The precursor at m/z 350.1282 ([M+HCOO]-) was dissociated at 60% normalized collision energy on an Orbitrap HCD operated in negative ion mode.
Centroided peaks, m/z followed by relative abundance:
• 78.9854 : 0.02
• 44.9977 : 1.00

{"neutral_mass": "305.1297", "candidate_formulas": "C13H23NO5S (+1.0 ppm), C16H20ClN3O (+1.7 ppm), C14H16FN5O2 (+3.9 ppm), C15H25Cl2NO (-4.3 ppm), C10H21F2NO7 (+4.6 ppm); 14 CHNOPSFCl formulas within 5 ppm", "formula": "C13H23NO5S", "groups": "ester, amide, sulfone, methoxy", "smiles": "COC(=O)C1(CNC(=O)CC(C)(C)C)CC1S(C)(=O)=O"}
